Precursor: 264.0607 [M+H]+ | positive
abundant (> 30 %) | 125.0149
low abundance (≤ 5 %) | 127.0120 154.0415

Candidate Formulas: C7H13F3NO4P (0.0 ppm), C14H14ClNS (-0.5 ppm), C8H13ClF3NO3 (-0.7 ppm), C9H11F2N3O2S (-2.2 ppm), C10H15FNO2PS (-4.1 ppm); 13 CHNOPSFCl formulas within 5 ppm
Formula: C14H14ClNS
Smiles: Clc1ccccc1CN1CCc2sccc2C1
Name: ticlopidine
Instrument: Orbitrap ID-X
Collision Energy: NCE 60
